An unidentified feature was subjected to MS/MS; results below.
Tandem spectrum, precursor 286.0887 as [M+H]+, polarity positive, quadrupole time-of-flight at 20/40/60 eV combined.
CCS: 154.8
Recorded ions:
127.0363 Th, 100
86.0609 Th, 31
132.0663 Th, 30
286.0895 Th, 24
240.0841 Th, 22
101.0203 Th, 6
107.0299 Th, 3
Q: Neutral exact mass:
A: 285.0813
Q: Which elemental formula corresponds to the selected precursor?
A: C13H14F2NO4+
Q: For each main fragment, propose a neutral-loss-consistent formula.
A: 132.0663 C5H10NO3+; 127.0363 C7H5F2+; 86.0609 C4H8NO+
Q: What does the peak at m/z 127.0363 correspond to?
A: C7H5F2+
Q: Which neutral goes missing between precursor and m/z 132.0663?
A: C8H4F2O
Q: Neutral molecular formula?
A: C13H13F2NO4
Q: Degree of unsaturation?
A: 7
Q: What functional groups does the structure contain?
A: carboxylic acid, amide, benzene ring, morpholine, aryl fluoride
Q: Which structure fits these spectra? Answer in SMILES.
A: O=C(O)C1CN(C(=O)Cc2c(F)cccc2F)CCO1
